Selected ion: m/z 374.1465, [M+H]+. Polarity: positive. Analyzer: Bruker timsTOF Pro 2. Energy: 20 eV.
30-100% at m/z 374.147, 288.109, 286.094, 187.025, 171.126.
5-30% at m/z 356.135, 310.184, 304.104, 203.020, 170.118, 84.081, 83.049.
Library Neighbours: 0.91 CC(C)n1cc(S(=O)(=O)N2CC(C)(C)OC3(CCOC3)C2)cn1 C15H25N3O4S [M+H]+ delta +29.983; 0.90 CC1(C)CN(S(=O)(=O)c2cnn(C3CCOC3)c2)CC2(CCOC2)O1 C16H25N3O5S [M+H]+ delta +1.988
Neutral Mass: 373.1382
Formula: C17H27NO4S2
Groups: sulfonamide; morpholine; thiophene
Smiles: CC1(C)CN(S(=O)(=O)c2ccc(C(C)(C)C)s2)CC2(CCOC2)O1
